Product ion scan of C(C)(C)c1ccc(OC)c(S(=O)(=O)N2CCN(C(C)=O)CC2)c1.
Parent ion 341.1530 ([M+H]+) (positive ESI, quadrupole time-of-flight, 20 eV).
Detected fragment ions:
149.039 [5]
165.092 [2]
213.058 [13] "C10H13O3S+"
299.143 [100] "C14H23N2O3S+"
301.141 [7]
341.154 [25] "C16H25N2O4S+"
